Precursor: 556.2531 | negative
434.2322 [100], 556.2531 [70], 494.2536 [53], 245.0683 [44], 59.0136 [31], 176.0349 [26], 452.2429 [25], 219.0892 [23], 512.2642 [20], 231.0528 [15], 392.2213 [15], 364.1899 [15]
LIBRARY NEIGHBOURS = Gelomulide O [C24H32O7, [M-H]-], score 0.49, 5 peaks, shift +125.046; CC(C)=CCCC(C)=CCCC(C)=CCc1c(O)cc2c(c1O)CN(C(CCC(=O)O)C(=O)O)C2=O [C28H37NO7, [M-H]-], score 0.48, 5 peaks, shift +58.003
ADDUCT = [M-H]-
FORMULA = C30H39NO9
FRAGMENTS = 494.2536 C29H36NO6-; 434.2322 C27H32NO4-; 59.0136 C2H3O2-
SMILES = CC(=O)OC1CCC2(C)C(CCC(C)C23Cc2c(O)cc4c(c2O3)CN(C(CCC(=O)O)C(=O)O)C4=O)C1(C)C
INSTRUMENT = Orbitrap ID-X
COLLISION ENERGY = NCE 20/45/60 merged
